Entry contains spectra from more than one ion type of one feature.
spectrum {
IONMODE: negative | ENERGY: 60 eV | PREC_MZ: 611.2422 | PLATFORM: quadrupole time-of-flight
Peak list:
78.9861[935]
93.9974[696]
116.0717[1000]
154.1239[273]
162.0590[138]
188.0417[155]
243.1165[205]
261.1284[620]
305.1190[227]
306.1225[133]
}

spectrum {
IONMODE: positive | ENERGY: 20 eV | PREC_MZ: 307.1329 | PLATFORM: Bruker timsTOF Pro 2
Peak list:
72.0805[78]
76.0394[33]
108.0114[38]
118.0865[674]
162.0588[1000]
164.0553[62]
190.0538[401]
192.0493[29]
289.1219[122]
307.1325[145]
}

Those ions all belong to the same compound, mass 306.1247 from 611.2422 as [2M-H]-; 306.1256 from 307.1329 as [M+H]+.
{"formula": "C12H22N2O5S", "fragments": "from the [M+H]+ precursor, 289.1219 C12H21N2O4S+; 190.0538 C7H12NO3S+; 162.0588 C6H12NO2S+; 118.0865 C5H12NO2+; 72.0805 C4H10N+", "smiles": "CC(C)N(CC(=O)O)C(=O)C1CCN(S(C)(=O)=O)CC1"}
